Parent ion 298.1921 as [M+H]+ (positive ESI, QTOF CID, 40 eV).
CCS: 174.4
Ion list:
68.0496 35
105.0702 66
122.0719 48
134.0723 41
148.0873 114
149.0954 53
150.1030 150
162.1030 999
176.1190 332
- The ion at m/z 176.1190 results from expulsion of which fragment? C8H10O
- what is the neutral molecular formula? C18H23N3O
- SMILES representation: Cc1cccc(C)c1OCCn1nc(C2CC2)nc1C1CC1
